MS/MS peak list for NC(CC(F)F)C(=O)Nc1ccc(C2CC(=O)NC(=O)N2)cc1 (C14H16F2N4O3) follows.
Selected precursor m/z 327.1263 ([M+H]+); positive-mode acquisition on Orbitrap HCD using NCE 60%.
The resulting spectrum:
48.0242 0.08
74.0397 0.31 C3H5FN+
94.0459 1.00 C3H6F2N+
118.0647 0.15 C8H8N+
120.0804 0.03 C8H10N+
146.0597 0.39 C9H8NO+
147.0551 0.03 C8H7N2O+
